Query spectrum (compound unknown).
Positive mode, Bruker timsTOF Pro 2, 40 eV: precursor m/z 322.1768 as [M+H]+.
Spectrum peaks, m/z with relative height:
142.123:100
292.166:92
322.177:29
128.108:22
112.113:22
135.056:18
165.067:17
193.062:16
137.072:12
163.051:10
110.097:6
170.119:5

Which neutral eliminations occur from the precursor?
CH2O (formaldehyde) to 292.166
What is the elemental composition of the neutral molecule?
C16H23N3O4
Annotated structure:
CC1CN(C(=O)Cn2cnc3c(c2=O)COCC3)CC(C)(C)O1
Title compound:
3-[2-oxo-2-(2,2,6-trimethylmorpholin-4-yl)ethyl]-3H,4H,5H,7H,8H-pyrano[4,3-d]pyrimidin-4-one
